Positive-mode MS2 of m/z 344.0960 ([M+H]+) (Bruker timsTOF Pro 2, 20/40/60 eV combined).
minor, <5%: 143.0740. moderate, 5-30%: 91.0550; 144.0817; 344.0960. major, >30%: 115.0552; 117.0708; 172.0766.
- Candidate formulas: C10H17Cl2F2N7 (-1.0 ppm), C18H17NO4S (+2.6 ppm), C13H17F4NO3S (+6.4 ppm), C10H16ClF2N5O4 (+8.3 ppm), C15H19ClFN3OS (-10.0 ppm); 86 CHNOPSFCl formulas within 10 ppm
- Proposed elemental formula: C18H17NO4S
- Molecular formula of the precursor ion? C18H18NO4S+
- Formula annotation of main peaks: 172.0766 C11H10NO+, 144.0817 C10H10N+, 91.0550 C7H7+
- Please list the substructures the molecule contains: sulfone, methoxy, benzene ring
- Assigned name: 4-[(3-methoxybenzenesulfonyl)methyl]-2-(4-methylphenyl)-1,3-oxazole
- 2D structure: COc1cccc(S(=O)(=O)Cc2coc(-c3ccc(C)cc3)n2)c1
